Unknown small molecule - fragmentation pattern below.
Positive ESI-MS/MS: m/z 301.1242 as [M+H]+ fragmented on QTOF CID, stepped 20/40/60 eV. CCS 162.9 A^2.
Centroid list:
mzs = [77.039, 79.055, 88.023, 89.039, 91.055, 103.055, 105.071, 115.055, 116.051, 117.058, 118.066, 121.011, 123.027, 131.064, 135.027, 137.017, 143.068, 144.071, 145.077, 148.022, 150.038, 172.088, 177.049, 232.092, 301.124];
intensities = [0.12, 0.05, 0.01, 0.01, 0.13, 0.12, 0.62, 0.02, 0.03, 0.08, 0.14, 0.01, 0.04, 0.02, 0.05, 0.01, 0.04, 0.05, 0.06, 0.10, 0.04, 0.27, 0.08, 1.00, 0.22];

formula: C14H16N6S
smiles: CCc1nsc(NCc2cccc(Cn3cncn3)c2)n1
name: 3-ethyl-N-({3-[(1H-1,2,4-triazol-1-yl)methyl]phenyl}methyl)-1,2,4-thiadiazol-5-amine
